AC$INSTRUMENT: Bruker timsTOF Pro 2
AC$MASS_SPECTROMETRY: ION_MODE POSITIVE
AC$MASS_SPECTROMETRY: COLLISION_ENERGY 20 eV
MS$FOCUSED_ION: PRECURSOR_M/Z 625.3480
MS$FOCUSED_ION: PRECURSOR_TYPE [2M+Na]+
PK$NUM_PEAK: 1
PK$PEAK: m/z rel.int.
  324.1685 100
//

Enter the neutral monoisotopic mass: 301.1790. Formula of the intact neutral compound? C17H23N3O2.
